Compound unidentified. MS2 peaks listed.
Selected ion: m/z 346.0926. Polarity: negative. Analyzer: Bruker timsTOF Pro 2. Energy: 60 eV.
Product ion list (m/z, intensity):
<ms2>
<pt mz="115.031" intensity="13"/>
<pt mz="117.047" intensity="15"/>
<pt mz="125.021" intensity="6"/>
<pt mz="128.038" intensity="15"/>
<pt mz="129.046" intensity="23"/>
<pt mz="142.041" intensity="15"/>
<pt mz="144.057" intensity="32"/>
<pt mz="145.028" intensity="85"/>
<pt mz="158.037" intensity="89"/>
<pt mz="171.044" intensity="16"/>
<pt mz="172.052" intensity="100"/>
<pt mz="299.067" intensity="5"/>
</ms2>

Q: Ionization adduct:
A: [M-H]-
Q: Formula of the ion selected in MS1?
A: C16H11F3N5O-
Q: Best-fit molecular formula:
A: C16H12F3N5O
Q: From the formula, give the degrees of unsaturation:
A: 12
Q: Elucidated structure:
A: Cc1ccc(-n2cnnn2)cc1NC(=O)c1ccc(C(F)(F)F)cc1
